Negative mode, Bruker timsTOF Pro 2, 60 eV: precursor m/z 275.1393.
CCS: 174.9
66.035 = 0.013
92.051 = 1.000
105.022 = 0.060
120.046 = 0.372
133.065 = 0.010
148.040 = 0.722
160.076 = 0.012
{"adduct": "[M-H]-", "neutral_mass": "276.1474", "formula": "C15H20N2O3", "fragments": "148.040 C8H6NO2-; 120.046 C7H6NO-; 92.051 C6H6N-", "rdbe": "7", "name": "N-[3-methyl-4-(propan-2-yloxy)phenyl]-5-oxopyrrolidine-2-carboxamide", "smiles": "Cc1cc(NC(=O)C2CCC(=O)N2)ccc1OC(C)C"}
